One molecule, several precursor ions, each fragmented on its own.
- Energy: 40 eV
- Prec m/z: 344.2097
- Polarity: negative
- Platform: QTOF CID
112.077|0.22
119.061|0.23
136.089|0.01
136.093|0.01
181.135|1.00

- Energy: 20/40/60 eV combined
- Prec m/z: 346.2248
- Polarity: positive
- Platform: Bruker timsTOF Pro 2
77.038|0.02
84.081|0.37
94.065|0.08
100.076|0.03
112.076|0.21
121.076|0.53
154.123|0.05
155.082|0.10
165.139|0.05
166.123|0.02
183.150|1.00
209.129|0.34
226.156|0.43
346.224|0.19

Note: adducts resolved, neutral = 345.2170 from 344.2097 as [M-H]-; 345.2175 from 346.2248 as [M+H]+.
Q: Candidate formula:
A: C18H27N5O2
Q: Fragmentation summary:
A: from the [M-H]- precursor, 181.135 C10H17N2O-, 119.061 C7H7N2-, 112.077 C6H10NO-
Q: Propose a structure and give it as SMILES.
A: O=C(NCC1CC1)C1CCCN(C(=O)NC2CCCc3cn[nH]c32)C1
